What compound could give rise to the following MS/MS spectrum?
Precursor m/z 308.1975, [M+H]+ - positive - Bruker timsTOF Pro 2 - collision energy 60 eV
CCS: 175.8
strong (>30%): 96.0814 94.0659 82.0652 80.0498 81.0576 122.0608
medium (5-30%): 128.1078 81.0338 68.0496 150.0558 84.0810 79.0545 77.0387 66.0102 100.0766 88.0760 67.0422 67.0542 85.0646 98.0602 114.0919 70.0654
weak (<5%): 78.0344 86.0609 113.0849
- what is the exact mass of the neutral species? 307.1896
- Report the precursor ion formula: C16H26N3O3+
- Interpreted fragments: 96.0814 C6H10N+; 94.0659 C6H8N+; 82.0652 C5H8N+; 81.0576 C5H7N+; 80.0498 C5H6N+
- Can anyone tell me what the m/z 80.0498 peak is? C5H6N+
- m/z 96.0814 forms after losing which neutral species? C10H16N2O3
- Neutral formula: C16H25N3O3
- How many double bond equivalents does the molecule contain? 6
- What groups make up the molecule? amide, methoxy, tertiary amine, pyridine, pyrrolidine
- Structure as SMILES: c1c(C(=O)N(C)CC2CC(OC)CN2C)cc(C)nc1OC
